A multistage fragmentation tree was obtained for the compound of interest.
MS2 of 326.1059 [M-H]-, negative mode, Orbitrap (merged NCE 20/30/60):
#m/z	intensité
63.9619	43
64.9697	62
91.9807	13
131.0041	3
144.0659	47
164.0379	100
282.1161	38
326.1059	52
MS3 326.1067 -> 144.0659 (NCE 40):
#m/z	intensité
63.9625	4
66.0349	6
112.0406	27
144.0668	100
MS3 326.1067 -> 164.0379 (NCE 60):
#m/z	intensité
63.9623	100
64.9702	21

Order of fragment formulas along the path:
C15H20NO5S- -(C9H10O2S)-> C6H10NO3-
C15H20NO5S- -(C10H10O2)-> C5H10NO3S-
formula: C15H21NO5S
smiles: COC1(C(=O)O)CCN(S(=O)(=O)Cc2c(C)cccc2C)C1
